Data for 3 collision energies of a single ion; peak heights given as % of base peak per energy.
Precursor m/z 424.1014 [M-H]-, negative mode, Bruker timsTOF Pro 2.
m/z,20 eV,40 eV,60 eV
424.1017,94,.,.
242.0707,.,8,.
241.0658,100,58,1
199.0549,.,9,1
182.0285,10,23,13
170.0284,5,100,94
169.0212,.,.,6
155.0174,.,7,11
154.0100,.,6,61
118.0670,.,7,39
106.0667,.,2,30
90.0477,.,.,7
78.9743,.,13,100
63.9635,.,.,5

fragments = 182.0285 C8H8NO2S-, 170.0284 C7H8NO2S-, 155.0174 C7H7O2S-, 118.0670 C8H8N-, 78.9743 HNO2S-
formula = C18H23N3O5S2
smiles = Cc1ccc(S(=O)(=O)NCCC(=O)NCCc2ccc(S(N)(=O)=O)cc2)cc1
